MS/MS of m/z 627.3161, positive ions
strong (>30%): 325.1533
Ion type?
[2M+Na]+
Monoisotopic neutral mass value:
302.1630
Molecular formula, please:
C17H22N2O3
What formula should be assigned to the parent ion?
C34H44N4NaO6+
MS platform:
Bruker timsTOF Pro 2
Which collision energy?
40 eV
Collision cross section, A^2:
241.7
